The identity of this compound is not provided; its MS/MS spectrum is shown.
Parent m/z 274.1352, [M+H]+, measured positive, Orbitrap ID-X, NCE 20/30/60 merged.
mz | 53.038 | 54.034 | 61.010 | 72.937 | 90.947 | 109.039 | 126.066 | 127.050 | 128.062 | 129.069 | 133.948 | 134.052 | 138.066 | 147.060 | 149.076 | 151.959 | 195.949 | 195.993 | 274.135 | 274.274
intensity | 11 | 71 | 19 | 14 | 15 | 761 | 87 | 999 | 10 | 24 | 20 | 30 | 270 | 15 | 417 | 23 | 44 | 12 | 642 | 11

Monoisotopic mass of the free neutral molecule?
273.1277
Looking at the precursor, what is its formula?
C15H17FN3O+
Annotated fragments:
149.076 C10H10F+; 138.066 C6H8N3O+; 109.039 C5H5N2O+
Which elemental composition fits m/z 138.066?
C6H8N3O+
The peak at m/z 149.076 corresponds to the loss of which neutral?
C5H7N3O
Give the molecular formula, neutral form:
C15H16FN3O
Index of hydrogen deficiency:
9
Which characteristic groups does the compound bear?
amide; benzene ring; pyrrolidine; pyrazole; aryl fluoride
Best-matching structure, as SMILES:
Cn1ccc(C(=O)N2CCCC2c2cccc(F)c2)n1
